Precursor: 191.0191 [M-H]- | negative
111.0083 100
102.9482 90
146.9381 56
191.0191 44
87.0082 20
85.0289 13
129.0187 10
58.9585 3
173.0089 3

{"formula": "C6H8O7", "instrument": "Orbitrap ID-X", "collision_energy": "NCE 15"}
